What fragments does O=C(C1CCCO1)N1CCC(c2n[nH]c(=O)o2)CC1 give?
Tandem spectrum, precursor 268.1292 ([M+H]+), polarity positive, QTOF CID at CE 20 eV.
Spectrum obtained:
268.1294 = 100%, 240.1344 = 8%, 170.0929 = 67%, 71.0496 = 49%
CCS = 161.2
